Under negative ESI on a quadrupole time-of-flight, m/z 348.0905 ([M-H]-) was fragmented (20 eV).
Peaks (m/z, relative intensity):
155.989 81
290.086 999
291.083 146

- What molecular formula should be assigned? C17H19NO5S
- Candidate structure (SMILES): CCc1ccccc1N(C)S(=O)(=O)c1ccc(OCC(=O)O)cc1
- Name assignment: 2-{4-[(2-ethylphenyl)(methyl)sulfamoyl]phenoxy}acetic acid
